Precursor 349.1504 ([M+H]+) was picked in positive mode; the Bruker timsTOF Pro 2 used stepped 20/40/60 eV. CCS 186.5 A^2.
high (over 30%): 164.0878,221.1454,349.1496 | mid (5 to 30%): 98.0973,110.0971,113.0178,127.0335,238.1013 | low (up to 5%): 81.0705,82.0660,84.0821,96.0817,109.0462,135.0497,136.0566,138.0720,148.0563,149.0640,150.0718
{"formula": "C17H21FN4OS", "smiles": "CC(C(=O)Nc1nccs1)N1CCC(Nc2ccc(F)cc2)CC1"}
